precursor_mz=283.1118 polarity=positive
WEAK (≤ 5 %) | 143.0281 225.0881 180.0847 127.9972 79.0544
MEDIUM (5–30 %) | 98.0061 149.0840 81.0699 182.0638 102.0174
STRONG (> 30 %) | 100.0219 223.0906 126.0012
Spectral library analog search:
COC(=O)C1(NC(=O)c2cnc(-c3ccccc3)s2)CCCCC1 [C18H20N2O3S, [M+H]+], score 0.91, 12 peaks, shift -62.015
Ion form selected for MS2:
[M+H]+
Neutral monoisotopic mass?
282.1038
Formulas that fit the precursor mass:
C13H18N2O3S (+2.5 ppm), C11H20F2N2S2 (+3.3 ppm), C12H20ClFO4 (+3.9 ppm), C11H15FN6S (-6.3 ppm), C10H22N2O3S2 (-9.4 ppm); 30 CHNOPSFCl formulas within 10 ppm
What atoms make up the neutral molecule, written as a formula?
C13H18N2O3S
Please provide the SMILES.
C1CCC(NC(=O)c2cnc(C)s2)(C(=O)OC)CC1
Instrument:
Bruker timsTOF Pro 2
Which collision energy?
40 eV
CCS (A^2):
170.9
